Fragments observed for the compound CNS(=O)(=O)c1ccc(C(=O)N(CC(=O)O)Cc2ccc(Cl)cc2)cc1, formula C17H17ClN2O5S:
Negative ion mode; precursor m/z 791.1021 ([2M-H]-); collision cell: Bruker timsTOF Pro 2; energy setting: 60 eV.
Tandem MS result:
m/e | I (%) | ion
---: | ---: | ---:
170.0281 | 100 | C7H8NO2S-
197.0382 | 92 | 
184.0441 | 47 | 
212.0391 | 24 | C9H10NO3S-
118.0667 | 10 | C8H8N-
125.0163 | 6 | C7H6Cl-
211.0535 | 6 | 
125.0198 | 6 | 
111.0006 | 5 | C6H4Cl-
CCS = 266.8
